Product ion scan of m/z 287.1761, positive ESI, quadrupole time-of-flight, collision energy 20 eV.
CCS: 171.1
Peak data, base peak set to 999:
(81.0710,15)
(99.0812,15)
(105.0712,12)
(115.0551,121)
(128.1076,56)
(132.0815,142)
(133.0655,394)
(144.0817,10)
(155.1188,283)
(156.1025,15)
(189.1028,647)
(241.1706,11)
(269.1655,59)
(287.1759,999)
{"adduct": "[M+H-H2O]+", "formula": "C17H24N2O3", "smiles": "CC(C)CCC(=O)NCC(=O)NC1c2ccccc2CC1O", "name": "N-{[(2-hydroxy-2,3-dihydro-1H-inden-1-yl)carbamoyl]methyl}-4-methylpentanamide"}
